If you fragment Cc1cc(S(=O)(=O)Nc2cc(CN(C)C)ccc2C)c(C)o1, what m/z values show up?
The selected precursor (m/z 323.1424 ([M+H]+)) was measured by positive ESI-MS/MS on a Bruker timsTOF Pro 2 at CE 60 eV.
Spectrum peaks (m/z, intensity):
s (above 30% of base peak): 91.0541 [C7H7+], 106.0653 [C7H8N+], 119.0730 [C8H9N+], 120.0808 [C8H10N+], 121.0885 [C8H11N+], 156.0813, 157.0884, 170.0972, 171.1039, 198.0917 | m (5-30%): 118.0653 [C8H8N+], 128.0622, 129.0699 [C10H9+], 154.0684, 155.0729, 180.0812
CCS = 178.2
